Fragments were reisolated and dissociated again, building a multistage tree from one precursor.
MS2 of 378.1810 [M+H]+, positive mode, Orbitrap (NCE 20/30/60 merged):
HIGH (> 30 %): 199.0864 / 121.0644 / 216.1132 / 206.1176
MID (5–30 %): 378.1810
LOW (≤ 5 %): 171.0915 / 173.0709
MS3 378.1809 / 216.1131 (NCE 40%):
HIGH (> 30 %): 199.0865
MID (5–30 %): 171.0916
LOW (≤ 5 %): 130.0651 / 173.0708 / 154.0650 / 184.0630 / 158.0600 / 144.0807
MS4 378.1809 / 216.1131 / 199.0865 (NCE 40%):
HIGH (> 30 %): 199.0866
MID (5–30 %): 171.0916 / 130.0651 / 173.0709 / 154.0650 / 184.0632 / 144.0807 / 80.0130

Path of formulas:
C22H24N3O3+, minus C10H10O2 gives C12H14N3O+, minus H3N gives C12H11N2O+
What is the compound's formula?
C22H23N3O3
Structure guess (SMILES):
COc1ccc(CCC(=O)NCCn2nc(-c3ccccc3)ccc2=O)cc1
